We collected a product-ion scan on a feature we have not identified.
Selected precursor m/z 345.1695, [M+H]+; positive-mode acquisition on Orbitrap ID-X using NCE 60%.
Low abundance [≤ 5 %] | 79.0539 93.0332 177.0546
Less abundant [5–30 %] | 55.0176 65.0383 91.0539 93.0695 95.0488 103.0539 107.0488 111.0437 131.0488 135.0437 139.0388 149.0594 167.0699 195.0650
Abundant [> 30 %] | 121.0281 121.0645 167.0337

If [M+H]+ is correct, the neutral compound is 345.1695 - 1.0073 = 344.1622 Da.
Considering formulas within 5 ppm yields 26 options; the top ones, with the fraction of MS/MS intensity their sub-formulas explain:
C18H26F2O2S +0.2 ppm, 100%
C20H24O5 -0.4 ppm, 100%
C13H24N6O3S -2.4 ppm, 100%
C14H25N4O4P +2.6 ppm, 100%
C13H21FN6O4 +4.0 ppm, 100%
Coverage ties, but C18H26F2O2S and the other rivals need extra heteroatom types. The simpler C20H24O5 is right (-0.4 ppm; RDBE 9).
Peak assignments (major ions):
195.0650 C10H11O4+, loss of C10H14O
135.0437 C8H7O2+, loss of C12H18O3; methylenedioxybenzyl or methoxybenzoyl
131.0488 C9H7O+, loss of C11H18O4
121.0645 C8H9O+, loss of C12H16O4
121.0281 C7H5O2+, loss of C13H20O3
107.0488 C7H7O+, loss of C13H18O4
103.0539 C8H7+, loss of C12H18O5
93.0695 C7H9+, loss of C13H16O5
91.0539 C7H7+, loss of C13H18O5
Putative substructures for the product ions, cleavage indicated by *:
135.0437 *COc1ccccc1C(*)=O
121.0645 *c1ccccc1OCC
121.0281 *Oc1ccccc1C(*)=O
107.0488 *COc1ccccc1*
The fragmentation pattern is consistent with CCOc1cc(C(=O)c2ccccc2OCC)c(OCC)cc1OC, formula C20H24O5.
